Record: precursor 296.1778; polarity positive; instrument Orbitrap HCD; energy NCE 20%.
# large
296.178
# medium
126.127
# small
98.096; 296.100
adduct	[M+H]+
formula	C17H26ClNO
fragments	126.127 C8H16N+; 98.096 C6H12N+
class	Benzene and substituted derivatives / Halobenzenes
groups	tertiary amine; benzene ring; piperidine; aryl chloride
smiles	Clc1ccc(CCCOCCCN2CCCCC2)cc1
name	Pitolisant
